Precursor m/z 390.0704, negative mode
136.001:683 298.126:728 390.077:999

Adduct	[M-H]-
Formula	C16H17N5O3S2
Precursor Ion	C16H16N5O3S2-
Name	4-[3-(2-methoxyphenyl)-1,2,4-oxadiazol-5-yl]-N-[5-(methylsulfanyl)-1,3,4-thiadiazol-2-yl]butanamide
Smiles	COc1ccccc1-c1noc(CCCC(=O)Nc2nnc(SC)s2)n1
Instrument	Orbitrap ID-X
Collision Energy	NCE 20%
